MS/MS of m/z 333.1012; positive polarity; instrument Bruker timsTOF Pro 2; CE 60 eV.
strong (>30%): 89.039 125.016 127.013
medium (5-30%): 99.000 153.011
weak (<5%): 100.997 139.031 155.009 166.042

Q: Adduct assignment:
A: [M+H]+
Q: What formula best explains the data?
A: C17H17ClN2O3
Q: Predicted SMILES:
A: c1c(C)cc(Cl)cc1C(=O)N(CC(=O)OC)c1cccc(C)n1
Q: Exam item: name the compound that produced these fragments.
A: methyl 2-[1-(3-chloro-5-methylphenyl)-N-(6-methylpyridin-2-yl)formamido]acetate
